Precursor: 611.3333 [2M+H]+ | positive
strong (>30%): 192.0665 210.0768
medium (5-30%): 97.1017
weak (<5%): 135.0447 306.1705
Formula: C17H23NO4
Smiles: CC1CCCCC1OCC(=O)NCc1cccc(C(=O)O)c1
Instrument: Bruker timsTOF Pro 2
Collision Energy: 40 eV
Ccs: 248.8
